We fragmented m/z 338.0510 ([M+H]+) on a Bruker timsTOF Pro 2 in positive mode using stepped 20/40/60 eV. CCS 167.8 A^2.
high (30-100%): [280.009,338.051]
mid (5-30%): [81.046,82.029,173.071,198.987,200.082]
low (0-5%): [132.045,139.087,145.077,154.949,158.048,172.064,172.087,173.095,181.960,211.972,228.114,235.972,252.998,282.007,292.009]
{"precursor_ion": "C14H17BrN3O2+", "fragments": "280.009 C11H11BrN3O+, 200.082 C11H10N3O+, 173.071 C10H9N2O+, 81.046 C4H5N2+", "formula": "C14H16BrN3O2", "rdbe": "8", "smiles": "CC(CO)N(C)c1cc(Oc2ccccc2Br)ncn1"}
